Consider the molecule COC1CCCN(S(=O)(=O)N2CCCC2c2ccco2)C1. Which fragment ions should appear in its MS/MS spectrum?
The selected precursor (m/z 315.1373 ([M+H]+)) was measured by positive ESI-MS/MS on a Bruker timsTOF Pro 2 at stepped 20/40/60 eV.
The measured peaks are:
> 30 %: 77.039 [C6H5+]; 103.054 [C8H7+]; 121.065 [C8H9O+]; 178.054 [C6H12NO3S+]; 247.111 [C10H19N2O3S+]
5–30 %: 82.065 [C5H8N+]; 84.081 [C5H10N+]; 91.054 [C7H7+]; 93.070 [C7H9+]; 112.076 [C6H10NO+]; 283.111 [C13H19N2O3S+]; 315.137 [C14H23N2O4S+]
